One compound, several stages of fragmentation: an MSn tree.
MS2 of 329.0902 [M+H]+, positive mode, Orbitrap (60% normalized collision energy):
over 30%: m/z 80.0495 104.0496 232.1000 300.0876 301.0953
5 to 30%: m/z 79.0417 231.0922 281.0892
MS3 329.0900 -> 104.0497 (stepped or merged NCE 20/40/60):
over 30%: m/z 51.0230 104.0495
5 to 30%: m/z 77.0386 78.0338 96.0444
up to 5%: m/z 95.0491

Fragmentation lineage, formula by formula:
C18H12F3N2O+ -(C11H6F3NO)-> C7H6N+
1. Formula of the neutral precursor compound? C18H11F3N2O
2. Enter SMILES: FC(F)(F)c1ccc2ccc(C=CC(=O)c3ccncc3)nc2c1
